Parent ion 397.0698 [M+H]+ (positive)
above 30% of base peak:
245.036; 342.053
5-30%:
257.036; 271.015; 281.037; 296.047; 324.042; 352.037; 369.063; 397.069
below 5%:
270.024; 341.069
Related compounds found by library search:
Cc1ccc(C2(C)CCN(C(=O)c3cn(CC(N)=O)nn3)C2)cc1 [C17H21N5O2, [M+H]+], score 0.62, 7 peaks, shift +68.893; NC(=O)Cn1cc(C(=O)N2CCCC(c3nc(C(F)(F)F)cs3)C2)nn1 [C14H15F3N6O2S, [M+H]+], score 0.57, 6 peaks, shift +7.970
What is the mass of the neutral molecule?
396.0616
Formulas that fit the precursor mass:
C18H13N4O5P (+0.4 ppm), C13H14F2N2O10 (+2.2 ppm), C15H11F3N6O2S (+2.3 ppm), C11H10FN10O4P (+4.3 ppm), C11H18FN6O3PS2 (+5.5 ppm); 227 CHNOPSFCl formulas within 10 ppm
Deduce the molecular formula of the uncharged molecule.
C15H11F3N6O2S
What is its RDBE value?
12
Structural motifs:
amide; benzene ring; thiazole; aryl fluoride
What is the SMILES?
Cc1sc(NC(=O)c2cn(CC(N)=O)nn2)nc1-c1c(F)cc(F)cc1F
Instrument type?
Bruker timsTOF Pro 2
Collision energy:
20 eV
Collision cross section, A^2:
191.7
